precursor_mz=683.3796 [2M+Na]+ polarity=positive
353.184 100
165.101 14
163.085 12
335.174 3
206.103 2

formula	C19H26N2O3
name	N-methyl-1-[2-(5,6,7,8-tetrahydronaphthalen-2-yloxy)acetyl]piperidine-2-carboxamide
smiles	CNC(=O)C1CCCCN1C(=O)COc1ccc2c(c1)CCCC2
instrument	Bruker timsTOF Pro 2
collision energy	60 eV
ccs	259.4
